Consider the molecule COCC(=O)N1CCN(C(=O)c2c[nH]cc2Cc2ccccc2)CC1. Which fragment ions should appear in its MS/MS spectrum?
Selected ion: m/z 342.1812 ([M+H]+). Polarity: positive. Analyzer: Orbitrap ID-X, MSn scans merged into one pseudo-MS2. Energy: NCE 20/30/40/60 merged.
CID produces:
│ m/z │ int │
│ 128.0620 │ 0.10 │
│ 129.0697 │ 0.09 │
│ 139.0542 │ 0.20 │
│ 154.0651 │ 0.08 │
│ 166.0651 │ 0.24 │
│ 167.0729 │ 0.16 │
│ 183.0678 │ 0.11 │
│ 184.0757 │ 1.00 │
